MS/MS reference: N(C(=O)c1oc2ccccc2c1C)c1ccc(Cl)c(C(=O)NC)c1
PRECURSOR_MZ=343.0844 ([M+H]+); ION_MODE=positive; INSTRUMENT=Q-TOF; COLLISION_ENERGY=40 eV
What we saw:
mz,intensity
103.054,6
105.071,7
147.056,3
154.989,3
159.045,100
179.985,10
249.078,5
269.022,10
284.048,6
312.044,26
CCS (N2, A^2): 185.0
